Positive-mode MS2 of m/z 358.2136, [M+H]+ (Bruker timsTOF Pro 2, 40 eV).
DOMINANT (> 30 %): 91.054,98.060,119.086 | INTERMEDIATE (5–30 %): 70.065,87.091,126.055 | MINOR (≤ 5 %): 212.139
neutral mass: 357.2052
candidate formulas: C20H27N3O3 (+3.0 ppm), C16H33ClFNO4 (-5.3 ppm), C15H27F4N3O2 (+6.7 ppm), C15H25F2N7O (-7.1 ppm); 41 CHNOPSFCl formulas within 10 ppm
formula: C20H27N3O3
precursor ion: C20H28N3O3+
fragments: 126.055 C6H8NO2+; 119.086 C9H11+; 98.060 C5H8NO+
diagnostic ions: 70.065 = pyrrolinium (proline/pyrrolidine immonium)
smiles: CC(C)(C(=O)N1CCN(C(=O)CN2CCCC2=O)CC1)c1ccccc1
